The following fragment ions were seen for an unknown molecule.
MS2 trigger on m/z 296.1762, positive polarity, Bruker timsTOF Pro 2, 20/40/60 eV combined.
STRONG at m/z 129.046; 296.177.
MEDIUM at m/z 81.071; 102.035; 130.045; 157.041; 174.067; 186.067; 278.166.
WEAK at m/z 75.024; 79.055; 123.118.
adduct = [M+H]+
neutral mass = 295.1685
precursor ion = C18H22N3O+
fragments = 186.067 C10H8N3O+, 174.067 C9H8N3O+, 157.041 C9H5N2O+, 129.046 C8H5N2+, 81.071 C6H9+
formula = C18H21N3O
rdbe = 10
groups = amide, benzene ring, piperidine
smiles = n1c(C(=O)N2CCCC3CCCCC32)cnc2ccccc12
name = 2-(decahydroquinoline-1-carbonyl)quinoxaline
